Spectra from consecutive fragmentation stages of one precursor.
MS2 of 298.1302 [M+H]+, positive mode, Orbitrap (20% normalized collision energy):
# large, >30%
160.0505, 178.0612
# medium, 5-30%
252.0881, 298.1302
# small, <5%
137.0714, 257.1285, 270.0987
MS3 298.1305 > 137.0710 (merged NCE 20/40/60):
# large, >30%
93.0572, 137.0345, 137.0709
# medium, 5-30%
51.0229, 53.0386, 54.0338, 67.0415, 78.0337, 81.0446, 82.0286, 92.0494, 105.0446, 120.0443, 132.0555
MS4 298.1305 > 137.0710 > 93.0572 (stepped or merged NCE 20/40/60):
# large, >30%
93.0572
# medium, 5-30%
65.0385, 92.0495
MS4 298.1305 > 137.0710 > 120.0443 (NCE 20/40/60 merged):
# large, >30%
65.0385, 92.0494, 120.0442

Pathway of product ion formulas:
C15H16N5O2+ -(C8H7N3O)-> C7H9N2O+ -(CH2NO)-> C6H7N+
C15H16N5O2+ -(C8H7N3O)-> C7H9N2O+ -(H3N)-> C7H6NO+
formula: C15H15N5O2
smiles: CCOc1ncccc1NC(=O)c1cnn2ccc(C)nc12
